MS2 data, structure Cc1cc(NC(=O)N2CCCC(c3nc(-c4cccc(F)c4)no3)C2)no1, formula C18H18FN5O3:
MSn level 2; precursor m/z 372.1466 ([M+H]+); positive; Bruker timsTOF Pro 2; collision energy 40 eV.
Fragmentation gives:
{"moz": [248.1201, 246.1040, 219.0931, 191.0992, 163.0309, 149.0521, 125.0352, 112.0762, 97.0403, 94.0661, 84.0815, 83.0252, 82.0659],
 "rel_int": [198, 52, 106, 44, 503, 104, 1000, 135, 26, 33, 502, 34, 64]}
